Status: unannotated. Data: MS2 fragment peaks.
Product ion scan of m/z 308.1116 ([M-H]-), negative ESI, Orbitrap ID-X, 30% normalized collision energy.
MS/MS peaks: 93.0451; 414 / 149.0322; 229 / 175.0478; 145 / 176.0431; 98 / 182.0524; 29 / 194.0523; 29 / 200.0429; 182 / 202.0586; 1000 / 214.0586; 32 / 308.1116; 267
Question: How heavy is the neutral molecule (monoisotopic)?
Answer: 309.1201
Question: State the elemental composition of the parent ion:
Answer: C14H13F3N5-
Question: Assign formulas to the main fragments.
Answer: 202.0586 C8H7F3N3-, 149.0322 C5H4F3N2-, 93.0451 C5H5N2-
Question: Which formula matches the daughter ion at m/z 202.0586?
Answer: C8H7F3N3-
Question: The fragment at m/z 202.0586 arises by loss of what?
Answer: C6H6N2
Question: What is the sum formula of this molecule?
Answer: C14H14F3N5
Question: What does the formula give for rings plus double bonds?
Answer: 9
Question: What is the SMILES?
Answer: Cc1nc(NC2CN(c3ccccn3)C2)cc(C(F)(F)F)n1
